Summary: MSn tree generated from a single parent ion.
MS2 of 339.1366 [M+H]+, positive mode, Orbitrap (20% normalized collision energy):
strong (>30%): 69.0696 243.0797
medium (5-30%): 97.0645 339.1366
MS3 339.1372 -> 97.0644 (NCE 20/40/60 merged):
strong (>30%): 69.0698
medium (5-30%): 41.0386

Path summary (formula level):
C16H23N2O4S+ -(C10H14N2O3S)-> C6H9O+
Question: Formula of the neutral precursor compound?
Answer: C16H22N2O4S
Question: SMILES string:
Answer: COc1ccc(N2CCCS2(=O)=O)cc1NC(=O)C1CCCC1
